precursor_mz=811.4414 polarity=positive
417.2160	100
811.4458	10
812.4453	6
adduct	[2M+Na]+
neutral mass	394.2256
formula	C24H30N2O3
fragments	417.2160 C24H30N2NaO3+
instrument	Bruker timsTOF Pro 2
collision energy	20 eV
ccs	287.1
